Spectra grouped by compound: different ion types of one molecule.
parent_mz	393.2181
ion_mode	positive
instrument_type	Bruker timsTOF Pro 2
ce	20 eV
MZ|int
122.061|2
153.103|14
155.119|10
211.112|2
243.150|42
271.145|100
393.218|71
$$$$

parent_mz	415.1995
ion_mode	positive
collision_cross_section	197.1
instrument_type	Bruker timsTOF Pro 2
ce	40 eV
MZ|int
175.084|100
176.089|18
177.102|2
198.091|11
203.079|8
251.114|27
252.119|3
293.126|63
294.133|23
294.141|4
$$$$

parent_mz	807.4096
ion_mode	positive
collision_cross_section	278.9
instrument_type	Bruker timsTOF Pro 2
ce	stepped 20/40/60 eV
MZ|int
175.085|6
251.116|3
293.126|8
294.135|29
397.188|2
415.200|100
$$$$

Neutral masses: 392.2108 from 393.2181 as [M+H]+, 392.2103 from 415.1995 as [M+Na]+, 392.2102 from 807.4096 as [2M+Na]+.
- Candidate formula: C24H28N2O3
- Annotate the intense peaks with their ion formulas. from the [M+H]+ precursor, 271.145 C16H19N2O2+, 243.150 C15H19N2O+, 155.119 C8H15N2O+, 153.103 C8H13N2O+
- Structure, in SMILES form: CCc1ccccc1OC(C(=O)N1CCCC2(CNC(=O)C2)C1)c1ccccc1
